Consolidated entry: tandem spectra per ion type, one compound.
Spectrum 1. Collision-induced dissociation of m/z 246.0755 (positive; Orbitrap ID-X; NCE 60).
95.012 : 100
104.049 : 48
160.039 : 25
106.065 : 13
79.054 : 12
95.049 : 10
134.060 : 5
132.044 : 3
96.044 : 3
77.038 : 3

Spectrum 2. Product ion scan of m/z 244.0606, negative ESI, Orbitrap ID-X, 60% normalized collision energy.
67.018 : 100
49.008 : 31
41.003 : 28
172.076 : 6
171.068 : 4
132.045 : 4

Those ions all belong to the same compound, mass 245.0682 from 246.0755 as [M+H]+, 245.0679 from 244.0606 as [M-H]-.
Formula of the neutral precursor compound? C13H11NO4
Key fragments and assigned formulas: from the [M+H]+ precursor, 160.039 C9H6NO2+; 106.065 C7H8N+; 104.049 C7H6N+; 95.012 C5H3O2+; 79.054 C6H7+
Enter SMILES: Cc1cccc(C(=O)O)c1NC(=O)c1ccco1
